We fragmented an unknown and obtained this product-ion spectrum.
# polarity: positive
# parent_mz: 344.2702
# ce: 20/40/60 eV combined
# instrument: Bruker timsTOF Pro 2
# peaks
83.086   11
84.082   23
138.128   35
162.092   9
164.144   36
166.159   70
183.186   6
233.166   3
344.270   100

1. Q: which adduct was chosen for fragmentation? [M+H]+
2. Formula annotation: C21H33N3O
3. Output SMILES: C1CCCCC1N1CCC(NC2CCCOC2c2ccncc2)CC1
